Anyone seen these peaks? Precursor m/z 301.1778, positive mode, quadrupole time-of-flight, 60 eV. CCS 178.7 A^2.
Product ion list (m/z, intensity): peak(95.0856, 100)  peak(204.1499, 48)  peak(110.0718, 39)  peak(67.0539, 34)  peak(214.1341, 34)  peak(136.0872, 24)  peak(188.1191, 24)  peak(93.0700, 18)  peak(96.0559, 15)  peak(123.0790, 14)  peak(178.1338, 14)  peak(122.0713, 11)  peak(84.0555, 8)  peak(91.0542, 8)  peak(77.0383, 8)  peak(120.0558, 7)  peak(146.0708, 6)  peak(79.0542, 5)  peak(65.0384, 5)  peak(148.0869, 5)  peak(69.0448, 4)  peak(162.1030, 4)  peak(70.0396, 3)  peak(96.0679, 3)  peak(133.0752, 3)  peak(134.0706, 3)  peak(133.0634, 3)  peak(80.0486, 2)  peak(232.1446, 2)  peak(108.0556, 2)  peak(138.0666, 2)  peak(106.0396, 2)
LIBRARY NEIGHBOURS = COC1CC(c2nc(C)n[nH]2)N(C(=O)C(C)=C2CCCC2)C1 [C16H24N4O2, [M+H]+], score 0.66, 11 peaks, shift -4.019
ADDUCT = [M+H]+
FORMULA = C15H20N6O
FRAGMENTS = 204.1499 C12H18N3+, 110.0718 C5H8N3+, 95.0856 C7H11+
SMILES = C(C)(C(=O)Nc1cc(C2CC3CCC2C3)[nH]n1)n1cncn1
